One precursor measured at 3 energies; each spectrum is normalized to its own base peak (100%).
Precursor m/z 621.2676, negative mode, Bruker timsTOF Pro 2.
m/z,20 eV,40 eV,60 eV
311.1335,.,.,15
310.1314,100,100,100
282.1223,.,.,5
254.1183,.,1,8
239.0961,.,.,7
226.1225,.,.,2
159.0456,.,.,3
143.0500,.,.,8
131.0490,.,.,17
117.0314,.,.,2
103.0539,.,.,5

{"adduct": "[2M-H]-", "formula": "C16H17N5O2", "smiles": "c1cccc2c(C)c(C(=O)N3CCCC(c4nnn[nH]4)C3)oc12", "name": "1-(3-methyl-1-benzofuran-2-carbonyl)-3-(1H-1,2,3,4-tetrazol-5-yl)piperidine"}
